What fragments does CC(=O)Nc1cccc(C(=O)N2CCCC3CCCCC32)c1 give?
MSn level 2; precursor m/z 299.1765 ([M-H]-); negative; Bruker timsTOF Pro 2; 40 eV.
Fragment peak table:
strong (>30%): 257.166 299.177
medium (5-30%): 133.053 229.171
weak (<5%): 92.050 134.060
CCS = 175.9
